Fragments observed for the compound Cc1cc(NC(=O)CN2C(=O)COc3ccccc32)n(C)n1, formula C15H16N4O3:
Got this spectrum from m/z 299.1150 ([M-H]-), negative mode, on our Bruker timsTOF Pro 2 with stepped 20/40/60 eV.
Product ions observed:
medium [5-30%] | 93.0351 [C6H5O-]	110.0731 [C5H8N3-]	134.0612 [C8H8NO-]	271.1205 [C14H15N4O2-]
strong [>30%] | 118.0303 [C7H4NO-]	120.0460 [C7H6NO-]	148.0404 [C8H6NO2-]	299.1152 [C15H15N4O3-]
